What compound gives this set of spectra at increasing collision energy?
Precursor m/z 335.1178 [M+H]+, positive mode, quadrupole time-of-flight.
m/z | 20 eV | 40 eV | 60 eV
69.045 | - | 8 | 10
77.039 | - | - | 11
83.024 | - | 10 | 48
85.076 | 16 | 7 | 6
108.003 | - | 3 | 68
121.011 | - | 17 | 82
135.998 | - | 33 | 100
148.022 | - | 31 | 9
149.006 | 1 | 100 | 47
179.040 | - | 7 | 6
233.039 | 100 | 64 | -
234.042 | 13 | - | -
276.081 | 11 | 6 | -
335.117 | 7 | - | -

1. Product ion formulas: 276.081 C13H14N3O2S+; 233.039 C11H9N2O2S+; 149.006 C8H5OS+; 148.022 C8H6NS+; 121.011 C7H5S+; 108.003 C6H4S+; 85.076 C4H9N2+; 83.024 C3H3N2O+
2. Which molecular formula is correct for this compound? C15H18N4O3S
3. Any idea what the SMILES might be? CC(=O)NCCNC(=O)c1ccc(SCc2nc(C)no2)cc1
